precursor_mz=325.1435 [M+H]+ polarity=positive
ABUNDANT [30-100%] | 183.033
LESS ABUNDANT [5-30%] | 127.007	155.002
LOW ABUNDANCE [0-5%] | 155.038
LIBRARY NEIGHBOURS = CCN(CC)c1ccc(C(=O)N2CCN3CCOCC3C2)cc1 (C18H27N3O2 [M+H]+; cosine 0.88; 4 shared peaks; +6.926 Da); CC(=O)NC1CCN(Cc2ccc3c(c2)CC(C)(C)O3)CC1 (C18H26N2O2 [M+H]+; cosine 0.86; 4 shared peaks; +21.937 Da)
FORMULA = C15H21ClN4O2
SMILES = CCNc1ncc(C(=O)N2CCCC(NC(C)=O)C2)cc1Cl
INSTRUMENT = Bruker timsTOF Pro 2
COLLISION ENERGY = 40 eV
CCS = 176.9
